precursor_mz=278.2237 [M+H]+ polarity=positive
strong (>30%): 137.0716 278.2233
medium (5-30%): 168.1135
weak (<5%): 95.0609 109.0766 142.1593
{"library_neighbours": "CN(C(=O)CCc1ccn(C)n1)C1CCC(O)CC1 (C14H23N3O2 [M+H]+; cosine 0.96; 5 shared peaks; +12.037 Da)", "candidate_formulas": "C13H28FN3O2 (-0.5 ppm), C15H32ClNO (-3.0 ppm), C16H27N3O (+3.6 ppm), C13H31N3OS (-8.5 ppm), C9H24FN9 (+9.2 ppm); 6 CHNOPSFCl formulas within 10 ppm", "formula": "C16H27N3O", "smiles": "CC(C1CCCCC1)N(C)C(=O)CCc1ccn(C)n1", "instrument": "Bruker timsTOF Pro 2", "collision_energy": "20 eV"}
